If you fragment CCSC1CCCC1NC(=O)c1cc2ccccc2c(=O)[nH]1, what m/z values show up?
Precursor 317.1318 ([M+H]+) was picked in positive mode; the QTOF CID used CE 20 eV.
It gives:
strong (>30%): 317.1319 [C17H21N2O2S+] 172.0402 [C10H6NO2+] 129.0735 [C7H13S+]
medium (5-30%): 255.1132 [C15H15N2O2+] 238.0866 [C15H12NO2+] 189.0659 [C10H9N2O2+] 144.0452 [C9H6NO+]
weak (<5%): 299.1222 [C17H19N2OS+] 67.0543 [C5H7+]
Ion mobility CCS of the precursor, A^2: 175.8
